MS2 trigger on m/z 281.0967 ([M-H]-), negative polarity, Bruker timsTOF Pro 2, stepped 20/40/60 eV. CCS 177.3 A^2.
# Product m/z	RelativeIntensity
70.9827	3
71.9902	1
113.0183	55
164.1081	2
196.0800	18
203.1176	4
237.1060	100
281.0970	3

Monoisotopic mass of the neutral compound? 282.1038. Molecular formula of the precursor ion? C13H17N2O3S-. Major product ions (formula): 237.1060 C12H17N2OS-; 113.0183 C4H5N2S-. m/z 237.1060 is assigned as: C12H17N2OS-. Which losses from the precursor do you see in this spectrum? CO2 (carbon dioxide) to 237.1060. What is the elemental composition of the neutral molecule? C13H18N2O3S. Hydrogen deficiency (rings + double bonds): 6. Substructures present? carboxylic acid, amide, thiazole. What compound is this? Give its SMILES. N(Cc1nc(C(=O)O)cs1)C(=O)C1CCCC(C)C1.
